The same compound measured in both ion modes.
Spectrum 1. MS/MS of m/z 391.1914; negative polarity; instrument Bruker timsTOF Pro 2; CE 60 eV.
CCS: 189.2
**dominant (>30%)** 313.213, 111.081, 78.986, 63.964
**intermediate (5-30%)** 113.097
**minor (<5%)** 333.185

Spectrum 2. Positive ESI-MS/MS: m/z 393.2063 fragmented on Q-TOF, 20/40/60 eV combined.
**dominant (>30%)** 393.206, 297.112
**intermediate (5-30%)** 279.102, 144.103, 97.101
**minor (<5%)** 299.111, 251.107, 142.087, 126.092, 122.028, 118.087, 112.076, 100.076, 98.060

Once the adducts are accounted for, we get 392.1987 from 391.1914 as [M-H]-; 392.1990 from 393.2063 as [M+H]+.
FORMULA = C17H32N2O6S
FRAGMENTS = from the [M+H]+ precursor, 297.112 C10H21N2O6S+; 279.102 C10H19N2O5S+; 144.103 C7H14NO2+; 122.028 C3H8NO2S+; 97.101 C7H13+
SMILES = CC1CCCCC1OCCN1CCOC(CN(CC(=O)O)S(C)(=O)=O)C1
